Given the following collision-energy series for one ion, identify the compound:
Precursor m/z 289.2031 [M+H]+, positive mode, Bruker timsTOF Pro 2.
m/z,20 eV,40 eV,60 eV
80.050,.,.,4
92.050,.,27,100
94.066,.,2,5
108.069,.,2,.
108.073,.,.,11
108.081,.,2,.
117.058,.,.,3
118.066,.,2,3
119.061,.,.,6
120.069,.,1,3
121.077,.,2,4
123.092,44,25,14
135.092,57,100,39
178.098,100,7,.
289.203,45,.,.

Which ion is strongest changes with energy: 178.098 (C9H12N3O+) at the low end, 92.050 (C6H6N+) at the high end.
FRAGMENTS	178.098 C9H12N3O+; 135.092 C8H11N2+; 123.092 C7H11N2+; 92.050 C6H6N+
FORMULA	C16H24N4O
SMILES	CN(C)c1ncccc1CNC(=O)NC1CC2CCC1C2
